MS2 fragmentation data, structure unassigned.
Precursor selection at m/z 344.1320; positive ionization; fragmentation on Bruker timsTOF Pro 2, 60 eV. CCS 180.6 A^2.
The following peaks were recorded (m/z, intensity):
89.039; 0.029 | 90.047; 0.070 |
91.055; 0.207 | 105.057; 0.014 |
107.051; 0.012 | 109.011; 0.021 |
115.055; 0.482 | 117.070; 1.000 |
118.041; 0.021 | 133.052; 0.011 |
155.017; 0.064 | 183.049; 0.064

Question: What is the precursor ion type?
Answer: [M+H]+
Question: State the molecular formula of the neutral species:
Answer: C19H21NO3S
Question: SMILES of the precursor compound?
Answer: CCS(=O)(=O)c1cccc(CC(=O)NC2CCc3ccccc32)c1
